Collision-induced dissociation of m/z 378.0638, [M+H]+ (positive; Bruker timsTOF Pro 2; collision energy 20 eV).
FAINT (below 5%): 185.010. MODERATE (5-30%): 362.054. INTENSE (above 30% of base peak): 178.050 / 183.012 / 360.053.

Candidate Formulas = C17H15NO7S (-1.1 ppm), C13H17ClF4NO3P (-1.5 ppm), C20H12ClF4N (-7.7 ppm), C8H17ClF4N3O5P (+9.2 ppm); 150 CHNOPSFCl formulas within 10 ppm
Formula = C17H15NO7S
Neutral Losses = H2O (water) to 360.053
Smiles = c1c2c(cc(NC(=O)c3ccccc3S(C)(=O)=O)c1C(=O)O)OCCO2
